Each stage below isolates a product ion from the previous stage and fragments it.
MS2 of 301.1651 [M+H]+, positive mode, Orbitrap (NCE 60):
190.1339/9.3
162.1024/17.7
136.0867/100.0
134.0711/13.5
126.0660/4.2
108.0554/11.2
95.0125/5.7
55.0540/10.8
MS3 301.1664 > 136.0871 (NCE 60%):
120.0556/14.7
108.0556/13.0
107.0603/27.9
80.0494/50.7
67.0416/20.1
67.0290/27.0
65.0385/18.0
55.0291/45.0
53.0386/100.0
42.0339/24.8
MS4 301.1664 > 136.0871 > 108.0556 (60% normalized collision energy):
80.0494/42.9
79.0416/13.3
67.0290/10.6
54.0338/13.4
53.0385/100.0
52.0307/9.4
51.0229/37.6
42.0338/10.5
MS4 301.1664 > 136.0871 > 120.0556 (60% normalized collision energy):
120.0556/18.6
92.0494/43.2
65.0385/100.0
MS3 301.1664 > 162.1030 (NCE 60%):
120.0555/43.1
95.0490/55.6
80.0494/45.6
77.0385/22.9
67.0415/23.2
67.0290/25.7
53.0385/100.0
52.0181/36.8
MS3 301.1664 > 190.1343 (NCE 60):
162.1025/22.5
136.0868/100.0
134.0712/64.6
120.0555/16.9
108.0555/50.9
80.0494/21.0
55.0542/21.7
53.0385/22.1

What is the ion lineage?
C16H21N4O2+ -(C9H11NO2)-> C7H10N3+ -(C2H4)-> C5H6N3+
C16H21N4O2+ -(C9H11NO2)-> C7H10N3+ -(CH4)-> C6H6N3+
C16H21N4O2+ -(C7H9NO2)-> C9H12N3+
C16H21N4O2+ -(C5H5NO2)-> C11H16N3+
Formula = C16H20N4O2
Smiles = O=C(NC1CCN(c2cc(C3CC3)[nH]n2)CC1)c1ccco1
